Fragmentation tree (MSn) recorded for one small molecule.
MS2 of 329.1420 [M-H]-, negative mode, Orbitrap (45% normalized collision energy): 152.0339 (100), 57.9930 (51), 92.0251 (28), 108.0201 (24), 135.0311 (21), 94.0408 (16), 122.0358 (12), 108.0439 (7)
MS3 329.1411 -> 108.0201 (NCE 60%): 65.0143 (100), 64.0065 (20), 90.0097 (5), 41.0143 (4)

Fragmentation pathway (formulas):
C17H18FN4O2- -(C13H16FNO)-> C4H2N3O-
State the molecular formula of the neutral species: C17H19FN4O2. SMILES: O=C(NO)c1cnc(NC2(c3cccc(F)c3)CCCCC2)nc1.
